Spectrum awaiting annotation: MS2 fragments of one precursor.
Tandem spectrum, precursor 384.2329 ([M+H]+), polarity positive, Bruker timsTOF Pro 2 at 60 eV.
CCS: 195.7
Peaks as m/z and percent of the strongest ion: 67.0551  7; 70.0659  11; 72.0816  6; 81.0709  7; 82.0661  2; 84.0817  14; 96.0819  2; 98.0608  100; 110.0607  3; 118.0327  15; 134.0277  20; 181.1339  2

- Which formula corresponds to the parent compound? C19H33N3O3S
- Groups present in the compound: sulfonamide; urea; piperidine; pyrrolidine
- Canonical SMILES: O=C(NC1CC1C1CCCCC1)N1CCC(S(=O)(=O)N2CCCC2)CC1
